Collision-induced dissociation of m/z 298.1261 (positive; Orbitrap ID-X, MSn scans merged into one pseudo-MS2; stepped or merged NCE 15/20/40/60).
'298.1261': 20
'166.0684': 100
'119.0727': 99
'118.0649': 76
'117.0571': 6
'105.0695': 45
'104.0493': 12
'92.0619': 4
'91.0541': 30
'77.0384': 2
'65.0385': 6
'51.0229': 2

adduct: [M+H-H2O]+
formula: C18H21NO2S
precursor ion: C18H20NOS+
fragments: 166.0684 C9H12NS+, 119.0727 C8H9N+, 118.0649 C8H8N+, 105.0695 C8H9+, 91.0541 C7H7+
smiles: CSc1ccc(C(O)CNC(=O)Cc2cccc(C)c2)cc1
